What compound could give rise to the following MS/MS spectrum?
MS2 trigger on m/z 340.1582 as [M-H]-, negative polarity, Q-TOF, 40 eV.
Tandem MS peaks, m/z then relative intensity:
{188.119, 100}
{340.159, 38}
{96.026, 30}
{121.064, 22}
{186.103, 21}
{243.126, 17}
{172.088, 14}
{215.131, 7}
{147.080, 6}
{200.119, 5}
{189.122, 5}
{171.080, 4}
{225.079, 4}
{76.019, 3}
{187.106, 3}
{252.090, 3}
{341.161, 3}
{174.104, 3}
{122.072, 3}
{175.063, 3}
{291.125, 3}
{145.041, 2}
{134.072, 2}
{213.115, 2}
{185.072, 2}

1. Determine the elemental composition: C18H20FN5O
2. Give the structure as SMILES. O=C(c1ccncc1F)N1CC(c2nc(C3CC3)n[nH]2)C(C2CC2)C1
